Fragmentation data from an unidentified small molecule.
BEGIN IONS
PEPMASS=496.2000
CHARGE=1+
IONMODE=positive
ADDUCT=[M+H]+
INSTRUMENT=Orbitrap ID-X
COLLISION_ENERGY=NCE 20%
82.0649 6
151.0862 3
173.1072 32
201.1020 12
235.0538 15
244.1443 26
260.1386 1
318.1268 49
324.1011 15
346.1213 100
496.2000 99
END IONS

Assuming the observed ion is [M+H]+, M is 496.2000 - 1.0073 = 495.1927 Da.
139 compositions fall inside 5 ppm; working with C25H29N5O4S (-2.6 ppm; RDBE 14).
The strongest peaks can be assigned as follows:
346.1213 C17H20N3O3S+, loss of C8H10N2O
324.1011 C14H18N3O4S+, loss of C11H12N2
318.1268 C16H20N3O2S+, loss of C9H10N2O2
244.1443 C14H18N3O+, loss of C11H12N2O3S
235.0538 C11H11N2O2S+, loss of C14H19N3O2
201.1020 C12H13N2O+, loss of C13H17N3O3S
173.1072 C11H13N2+, loss of C14H17N3O4S
Structural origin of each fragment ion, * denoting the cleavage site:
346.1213 *C(=O)C1CCN(S(=O)(=O)c2c(C)nn(-c3ccccc3)c2C)CC1
324.1011 *S(=O)(=O)N1CCC(C(=O)Nc2ccc(NC(C)=O)cc2)CC1
318.1268 *C1CCN(S(=O)(=O)c2c(C)nn(-c3ccccc3)c2C)CC1
235.0538 *S(=O)(=O)c1c(C)nn(-c2ccccc2)c1C
Spectrum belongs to 1-[(3,5-DIMETHYL-1-PHENYL-1H-PYRAZOL-4-YL)SULFONYL]-N-(4-ACETAMIDOPHENYL)PIPERIDINE-4-CARBOXAMIDE (C25H29N5O4S); structure given as CC(=O)Nc1ccc(NC(=O)C2CCN(S(=O)(=O)c3c(C)nn(-c4ccccc4)c3C)CC2)cc1.
